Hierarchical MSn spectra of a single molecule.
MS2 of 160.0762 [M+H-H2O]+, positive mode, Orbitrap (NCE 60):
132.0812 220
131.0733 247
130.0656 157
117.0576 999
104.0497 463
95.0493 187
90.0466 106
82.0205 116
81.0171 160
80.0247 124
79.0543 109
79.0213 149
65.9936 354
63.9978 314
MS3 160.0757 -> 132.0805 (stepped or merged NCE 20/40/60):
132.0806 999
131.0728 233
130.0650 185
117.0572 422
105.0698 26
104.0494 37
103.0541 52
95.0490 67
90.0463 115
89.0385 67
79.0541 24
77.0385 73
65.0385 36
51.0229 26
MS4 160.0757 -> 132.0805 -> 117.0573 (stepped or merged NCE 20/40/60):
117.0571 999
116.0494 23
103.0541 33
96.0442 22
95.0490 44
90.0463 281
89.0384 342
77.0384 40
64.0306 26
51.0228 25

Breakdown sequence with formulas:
C10H10NO+ -(CO)-> C9H10N+ -(CH3)-> C8H7N+
{"formula": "C10H11NO2", "smiles": "O=C(O)c1ccc2c(c1)CCCN2"}
